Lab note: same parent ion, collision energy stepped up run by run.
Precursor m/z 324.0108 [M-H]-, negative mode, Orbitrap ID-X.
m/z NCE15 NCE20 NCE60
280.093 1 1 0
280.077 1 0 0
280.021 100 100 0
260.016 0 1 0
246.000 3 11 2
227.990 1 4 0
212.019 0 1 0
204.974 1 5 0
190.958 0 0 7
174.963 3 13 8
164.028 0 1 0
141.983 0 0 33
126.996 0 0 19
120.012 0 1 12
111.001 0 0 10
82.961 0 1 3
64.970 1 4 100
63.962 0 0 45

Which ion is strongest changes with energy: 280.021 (C10H12ClFNO3S-) at the low end, 64.970 (HO2S-) at the high end.
Formula: C11H13ClFNO5S
Smiles: C(CF)CNS(=O)(=O)c1cc(Cl)cc(C(=O)O)c1OC
Name: 5-chloro-3-[(3-fluoropropyl)sulfamoyl]-2-methoxybenzoic acid
